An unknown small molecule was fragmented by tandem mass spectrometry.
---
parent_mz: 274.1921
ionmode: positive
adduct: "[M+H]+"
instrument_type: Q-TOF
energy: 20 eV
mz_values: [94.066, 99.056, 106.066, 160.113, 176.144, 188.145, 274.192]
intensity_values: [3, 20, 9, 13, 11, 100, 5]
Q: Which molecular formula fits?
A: C16H23N3O
Q: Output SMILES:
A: C1CNC(=O)N1Cc1ccccc1NC(C)C1CCC1
Q: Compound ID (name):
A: 1-({2-[(1-cyclobutylethyl)amino]phenyl}methyl)imidazolidin-2-one
